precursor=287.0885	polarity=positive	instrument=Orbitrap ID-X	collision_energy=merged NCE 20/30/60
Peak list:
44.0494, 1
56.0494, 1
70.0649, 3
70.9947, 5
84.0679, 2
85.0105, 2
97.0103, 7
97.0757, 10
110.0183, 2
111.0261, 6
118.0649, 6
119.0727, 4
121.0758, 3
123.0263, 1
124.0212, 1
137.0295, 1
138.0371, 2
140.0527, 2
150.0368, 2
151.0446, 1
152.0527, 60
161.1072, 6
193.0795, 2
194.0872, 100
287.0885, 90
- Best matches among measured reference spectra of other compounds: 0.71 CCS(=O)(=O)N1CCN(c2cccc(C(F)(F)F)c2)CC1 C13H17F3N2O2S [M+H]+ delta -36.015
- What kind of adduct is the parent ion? [M+H-H2O]+
- Candidate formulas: C12H20N2O3S2 (+0.8 ppm), C11H20Cl2F2N2O (-0.9 ppm), C20H16OS (-1.3 ppm); 27 CHNOPSFCl formulas within 5 ppm
- Suggest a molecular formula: C12H20N2O3S2
- Write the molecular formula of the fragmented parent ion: C12H19N2O2S2+
- What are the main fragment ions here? 194.0872 C10H14N2S+, 152.0527 C8H10NS+, 111.0261 C6H7S+, 97.0757 C5H9N2+, 97.0103 C5H5S+
- Product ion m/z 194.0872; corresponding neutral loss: C2H5O2S
- Which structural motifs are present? alcohol; tertiary amine; sulfonamide; piperazine; thiophene
- Suggested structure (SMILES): C(O)(CN1CCN(S(=O)(=O)CC)CC1)c1cccs1
